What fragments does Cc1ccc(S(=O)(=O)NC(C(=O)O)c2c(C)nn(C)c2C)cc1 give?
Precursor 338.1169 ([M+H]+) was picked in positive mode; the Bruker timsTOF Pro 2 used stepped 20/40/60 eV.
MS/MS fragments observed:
- major: 111.092 [C6H11N2+]	124.087 [C6H10N3+]	138.103 [C7H12N3+]	167.082 [C8H11N2O2+]	338.118 [C15H20N3O4S+]
- moderate: 91.055 [C7H7+]	97.077 [C5H9N2+]	107.061 [C6H7N2+]	121.077 [C7H9N2+]	122.083	123.091 [C7H11N2+]	139.087 [C7H11N2O+]
CCS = 179.5
